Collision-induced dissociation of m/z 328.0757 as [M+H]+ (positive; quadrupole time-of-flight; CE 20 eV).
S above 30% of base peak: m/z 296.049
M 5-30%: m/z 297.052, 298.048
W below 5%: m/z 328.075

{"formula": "C16H13N3O3S", "neutral_losses": "CH4O (methanol) to 296.049", "name": "methyl 1-phenyl-5-[(thiophen-3-yl)carbamoyl]-1H-pyrazole-3-carboxylate", "smiles": "COC(=O)c1cc(C(=O)Nc2ccsc2)n(-c2ccccc2)n1"}
